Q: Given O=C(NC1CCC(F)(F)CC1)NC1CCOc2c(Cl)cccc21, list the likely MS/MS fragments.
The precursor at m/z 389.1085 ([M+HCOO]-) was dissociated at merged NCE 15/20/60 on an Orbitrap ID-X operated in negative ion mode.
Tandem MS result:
strong (>30%): 44.9977 343.1025 [C16H18ClF2N2O2-] 182.0371 [C9H9ClNO-] 389.1082 126.9951
medium (5-30%): 154.0059 [C7H5ClNO-]
weak (<5%): 91.0184 [C6H3O-] 151.9903 [C7H3ClNO-]
